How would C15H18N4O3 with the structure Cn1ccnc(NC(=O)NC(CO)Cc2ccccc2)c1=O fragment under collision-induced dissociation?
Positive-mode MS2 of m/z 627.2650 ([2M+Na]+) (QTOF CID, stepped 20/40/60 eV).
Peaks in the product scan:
148.0491 22
174.0290 16
174.0901 19
325.1272 100
Collision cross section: 250.6
